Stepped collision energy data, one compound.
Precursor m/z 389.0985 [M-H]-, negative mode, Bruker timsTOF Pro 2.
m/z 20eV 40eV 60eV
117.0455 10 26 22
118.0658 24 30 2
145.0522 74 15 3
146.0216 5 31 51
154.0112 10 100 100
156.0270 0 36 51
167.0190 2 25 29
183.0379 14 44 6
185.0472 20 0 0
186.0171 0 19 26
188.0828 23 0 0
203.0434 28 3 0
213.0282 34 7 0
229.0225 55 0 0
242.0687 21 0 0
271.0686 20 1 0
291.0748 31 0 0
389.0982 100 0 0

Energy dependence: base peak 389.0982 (C17H12F3N6O2-) at low CE -> 154.0112 (C7H2F2NO-) at high CE.
Q: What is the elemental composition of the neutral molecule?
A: C17H13F3N6O2
Q: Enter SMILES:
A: Fc1ccc(NC(=O)CNC(=O)Cn2nnc(-c3ccccc3)n2)c(F)c1F
